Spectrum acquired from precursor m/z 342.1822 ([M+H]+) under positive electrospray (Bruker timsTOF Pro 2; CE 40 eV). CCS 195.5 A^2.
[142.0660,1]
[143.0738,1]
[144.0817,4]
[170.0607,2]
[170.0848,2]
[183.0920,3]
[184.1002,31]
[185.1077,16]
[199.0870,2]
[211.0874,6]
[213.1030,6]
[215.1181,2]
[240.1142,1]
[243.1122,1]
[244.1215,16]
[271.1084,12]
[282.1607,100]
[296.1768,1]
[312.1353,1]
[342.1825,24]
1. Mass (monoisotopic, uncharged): 341.1739
2. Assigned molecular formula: C19H23N3O3
3. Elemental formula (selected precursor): C19H24N3O3+
4. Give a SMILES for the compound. Cc1nn(-c2ccc(C(=O)NC3CC3C)cc2)c(C)c1CCC(=O)O
5. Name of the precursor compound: 3-(3,5-dimethyl-1-{4-[(2-methylcyclopropyl)carbamoyl]phenyl}-1H-pyrazol-4-yl)propanoic acid
